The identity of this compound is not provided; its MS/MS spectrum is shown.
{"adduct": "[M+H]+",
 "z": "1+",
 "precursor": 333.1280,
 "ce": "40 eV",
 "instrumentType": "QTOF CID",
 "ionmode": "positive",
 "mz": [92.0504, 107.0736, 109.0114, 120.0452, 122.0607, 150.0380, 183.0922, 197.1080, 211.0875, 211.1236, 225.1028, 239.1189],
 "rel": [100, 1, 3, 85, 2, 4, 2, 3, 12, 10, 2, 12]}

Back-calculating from [M+H]+, 333.1280 - 1.0073 yields a neutral mass of 332.1207 Da.
72 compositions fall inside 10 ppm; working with C17H20N2O3S (+3.8 ppm; RDBE 9).
With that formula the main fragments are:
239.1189 C15H15N2O+, loss of C2H6O2S
211.1236 C14H15N2+, loss of C3H6O3S
211.0875 C13H11N2O+, loss of C4H10O2S
150.0380 C8H8NS+, loss of C9H13NO3
120.0452 C7H6NO+, loss of C10H15NO2S
92.0504 C6H6N+, loss of C11H15NO3S
Substructures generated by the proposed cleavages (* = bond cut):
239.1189 *c1ccccc1N(CC)C(=O)c1cncc(C)c1
211.0875 *c1ccccc1N(*)C(=O)c1cncc(C)c1
120.0452 *C(=O)c1cncc(C)c1
92.0504 *c1cncc(C)c1
So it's S(=O)(=O)(CC)c1ccccc1N(CC)C(=O)c1cncc(C)c1, which fits C17H20N2O3S.
